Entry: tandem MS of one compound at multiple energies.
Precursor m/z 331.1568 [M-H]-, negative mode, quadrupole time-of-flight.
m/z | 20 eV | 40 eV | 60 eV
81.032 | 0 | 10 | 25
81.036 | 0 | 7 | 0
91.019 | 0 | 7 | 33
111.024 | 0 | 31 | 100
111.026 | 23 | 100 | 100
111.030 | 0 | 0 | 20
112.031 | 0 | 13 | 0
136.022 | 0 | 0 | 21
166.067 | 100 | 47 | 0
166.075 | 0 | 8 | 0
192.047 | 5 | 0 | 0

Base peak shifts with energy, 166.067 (C9H9FNO-) first, then 111.024 (C9H3-) at the top of the ramp.
- Annotated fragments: 166.067 C9H9FNO-; 136.022 C7H3FNO-; 111.026 C6H4FO-; 111.024 C9H3-; 91.019 C6H3O-
- Molecular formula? C17H21FN4O2
- Give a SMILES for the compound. CC(C)(C)n1cc(NC(=O)NC2CCOc3ccc(F)cc32)cn1
